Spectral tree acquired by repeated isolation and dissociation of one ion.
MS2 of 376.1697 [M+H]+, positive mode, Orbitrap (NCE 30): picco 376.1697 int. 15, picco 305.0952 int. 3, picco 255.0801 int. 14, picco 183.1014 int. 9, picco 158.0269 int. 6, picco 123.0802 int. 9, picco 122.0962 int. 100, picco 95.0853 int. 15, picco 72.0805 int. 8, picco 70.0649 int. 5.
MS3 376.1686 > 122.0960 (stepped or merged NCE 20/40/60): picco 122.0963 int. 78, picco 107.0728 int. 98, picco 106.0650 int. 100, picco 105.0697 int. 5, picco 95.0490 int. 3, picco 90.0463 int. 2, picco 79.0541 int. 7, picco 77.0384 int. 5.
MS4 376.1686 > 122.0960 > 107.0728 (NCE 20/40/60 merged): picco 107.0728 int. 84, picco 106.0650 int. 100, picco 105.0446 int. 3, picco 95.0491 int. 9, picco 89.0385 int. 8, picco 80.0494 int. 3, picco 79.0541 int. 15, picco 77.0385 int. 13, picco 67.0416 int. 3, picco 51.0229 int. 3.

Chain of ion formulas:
C19H26N3O3S+ -(C11H14N2O3S)-> C8H12N+ -(CH3)-> C7H9N+
formula	C19H25N3O3S
smiles	Cc1cccc(NC(=O)c2[nH]c(C)c(S(=O)(=O)N3CCCC3)c2C)c1C
name	N-(2,3-DIMETHYLPHENYL)-3,5-DIMETHYL-4-(PYRROLIDINE-1-SULFONYL)-1H-PYRROLE-2-CARBOXAMIDE
